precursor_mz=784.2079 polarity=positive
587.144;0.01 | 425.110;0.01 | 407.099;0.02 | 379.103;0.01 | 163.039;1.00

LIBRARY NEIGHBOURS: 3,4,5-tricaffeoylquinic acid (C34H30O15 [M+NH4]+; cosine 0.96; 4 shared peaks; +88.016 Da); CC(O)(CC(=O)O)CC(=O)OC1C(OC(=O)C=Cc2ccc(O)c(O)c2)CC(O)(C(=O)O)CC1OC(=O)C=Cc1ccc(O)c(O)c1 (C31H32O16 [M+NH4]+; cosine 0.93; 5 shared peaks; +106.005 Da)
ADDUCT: [M+NH4]+
FORMULA: C37H34O18
FRAGMENTS: 163.039 C9H7O3+
DIAGNOSTIC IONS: 163.039 = caffeoyl acylium
SMILES: O=C(C=Cc1ccc(O)c(O)c1)OC(C(=O)O)C(OC(=O)C=Cc1ccc(O)c(O)c1)C(OC(=O)C=Cc1ccc(O)c(O)c1)C(OC(=O)C(C)C)C(=O)O
INSTRUMENT: Orbitrap ID-X
COLLISION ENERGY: NCE 15
